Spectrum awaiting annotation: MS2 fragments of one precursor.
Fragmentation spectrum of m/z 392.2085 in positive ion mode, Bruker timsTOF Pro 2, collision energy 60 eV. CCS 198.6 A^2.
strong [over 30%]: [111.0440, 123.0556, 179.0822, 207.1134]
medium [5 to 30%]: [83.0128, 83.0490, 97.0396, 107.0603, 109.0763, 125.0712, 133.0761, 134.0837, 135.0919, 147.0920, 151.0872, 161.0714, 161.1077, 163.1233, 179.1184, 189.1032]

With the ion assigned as [M+H]+, the free molecule has mass 392.2085 - 1.0073 = 391.2012.
Accurate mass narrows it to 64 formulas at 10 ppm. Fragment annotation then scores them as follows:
C22H25N5O2 +1.0 ppm, 100%
C19H26FN5O3 -1.9 ppm, 100%
C20H30N3O3P -3.2 ppm, 100%
Result: C22H25N5O2 (+1.0 ppm, RDBE 13). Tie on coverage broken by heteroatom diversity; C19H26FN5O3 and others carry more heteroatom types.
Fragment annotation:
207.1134 C11H15N2O2+, loss of C11H11N3
179.0822 C9H11N2O2+, loss of C13H15N3
161.1077 C10H13N2+, loss of C12H13N3O2
151.0872 C8H11N2O+, loss of C14H15N3O
135.0919 C8H11N2+, loss of C14H15N3O2
133.0761 C8H9N2+, loss of C14H17N3O2
125.0712 C6H9N2O+, loss of C16H17N3O
123.0556 C6H7N2O+, loss of C16H19N3O
111.0440 C6H7O2+, loss of C16H19N5
So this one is rac-(2R,3R)-2-(1-ethyl-1H-imidazol-2-yl)-N-(6-methyl-2-phenylpyrimidin-4-yl)oxane-3-carboxamide, C22H25N5O2, with SMILES c1ccc(-c2nc(C)cc(NC(=O)C3CCCOC3c3nccn3CC)n2)cc1.
